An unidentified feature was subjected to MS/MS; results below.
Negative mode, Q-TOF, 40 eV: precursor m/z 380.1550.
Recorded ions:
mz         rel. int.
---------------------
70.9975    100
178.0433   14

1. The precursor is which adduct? [M-H]-
2. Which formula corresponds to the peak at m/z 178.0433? C8H8N3S-
3. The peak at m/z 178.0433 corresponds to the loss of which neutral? C12H14N2O
4. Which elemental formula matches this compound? C20H23N5OS
5. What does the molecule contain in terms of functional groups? amide; aniline nitrogen; benzene ring; pyrazole; thiazole
6. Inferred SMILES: Cc1nc(-c2cnn(C)c2)sc1C(=O)NCCN1c2ccccc2CC1C
